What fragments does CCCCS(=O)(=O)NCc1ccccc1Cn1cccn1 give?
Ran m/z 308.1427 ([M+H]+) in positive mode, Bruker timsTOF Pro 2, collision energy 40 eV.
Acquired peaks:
171.0920(688),169.0766(109),144.0812(245),127.0547(114),120.0813(999)
118.0656(955),93.0702(316),91.0544(498)
